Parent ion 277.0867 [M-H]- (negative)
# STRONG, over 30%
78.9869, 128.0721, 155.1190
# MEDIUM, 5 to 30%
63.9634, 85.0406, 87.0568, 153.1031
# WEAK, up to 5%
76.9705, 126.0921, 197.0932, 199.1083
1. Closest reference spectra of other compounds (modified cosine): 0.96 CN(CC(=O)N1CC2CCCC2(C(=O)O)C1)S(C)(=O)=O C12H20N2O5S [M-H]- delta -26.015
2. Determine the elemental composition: C10H18N2O5S
3. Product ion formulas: 197.0932 C9H13N2O3-, 155.1190 C8H15N2O-, 153.1031 C8H13N2O-, 128.0721 C6H10NO2-, 87.0568 C3H7N2O-, 85.0406 C3H5N2O-, 78.9869 CH3O2S-, 63.9634 O2S-
4. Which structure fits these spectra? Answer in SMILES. N(C)(CC(=O)N1CCC(C)(C(=O)O)C1)S(C)(=O)=O
5. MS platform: Bruker timsTOF Pro 2
6. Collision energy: 40 eV
7. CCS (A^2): 161.9
